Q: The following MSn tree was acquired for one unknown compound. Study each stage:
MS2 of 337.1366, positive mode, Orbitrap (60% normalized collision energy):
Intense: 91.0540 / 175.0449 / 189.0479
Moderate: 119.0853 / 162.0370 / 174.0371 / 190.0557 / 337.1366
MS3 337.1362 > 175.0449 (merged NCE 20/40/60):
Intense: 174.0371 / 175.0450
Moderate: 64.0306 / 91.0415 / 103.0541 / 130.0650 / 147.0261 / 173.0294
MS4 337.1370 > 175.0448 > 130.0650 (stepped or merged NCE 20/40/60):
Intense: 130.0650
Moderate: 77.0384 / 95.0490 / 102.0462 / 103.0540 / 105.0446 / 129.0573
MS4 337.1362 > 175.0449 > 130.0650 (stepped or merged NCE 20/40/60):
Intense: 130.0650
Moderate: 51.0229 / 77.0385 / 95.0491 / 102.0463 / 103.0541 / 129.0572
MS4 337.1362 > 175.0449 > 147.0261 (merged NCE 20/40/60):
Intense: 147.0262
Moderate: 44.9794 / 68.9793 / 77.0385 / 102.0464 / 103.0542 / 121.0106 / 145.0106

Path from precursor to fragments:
C20H21N2OS+ -(C10H12NO)-> C10H9NS+ -(CHS)-> C9H8N+
C20H21N2OS+ -(C10H12NO)-> C10H9NS+ -(CHS)-> C9H8N+
C20H21N2OS+ -(C10H12NO)-> C10H9NS+ -(CH2N)-> C9H7S+
- Adduct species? [M+H]+
- Give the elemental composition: C20H20N2OS
- Putative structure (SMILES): CCC(C(=O)NCc1ccnc(-c2cccs2)c1)c1ccccc1
